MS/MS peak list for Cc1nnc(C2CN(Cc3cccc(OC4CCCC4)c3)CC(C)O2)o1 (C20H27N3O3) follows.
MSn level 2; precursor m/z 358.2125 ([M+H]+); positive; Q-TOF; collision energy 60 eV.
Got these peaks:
DOMINANT [over 30%]:
107.050
INTERMEDIATE [5 to 30%]:
77.040 79.056
